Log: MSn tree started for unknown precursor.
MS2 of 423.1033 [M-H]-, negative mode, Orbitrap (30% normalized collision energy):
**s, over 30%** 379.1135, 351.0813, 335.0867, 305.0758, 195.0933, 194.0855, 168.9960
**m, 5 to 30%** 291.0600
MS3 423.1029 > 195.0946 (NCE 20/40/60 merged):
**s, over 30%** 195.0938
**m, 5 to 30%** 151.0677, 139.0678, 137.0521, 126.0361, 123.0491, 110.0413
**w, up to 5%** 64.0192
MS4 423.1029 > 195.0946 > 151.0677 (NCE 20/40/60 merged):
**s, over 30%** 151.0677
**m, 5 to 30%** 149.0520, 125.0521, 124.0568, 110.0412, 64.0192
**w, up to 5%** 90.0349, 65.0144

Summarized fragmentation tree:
C19H20FN2O6S- -(C9H8O5S)-> C10H12FN2O- -(C2H4O)-> C8H8FN2-
1. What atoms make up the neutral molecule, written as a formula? C19H21FN2O6S
2. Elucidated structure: CCOc1ccc(S(=O)(=O)Nc2cc(F)cc(N3CCOCC3)c2)cc1C(=O)O
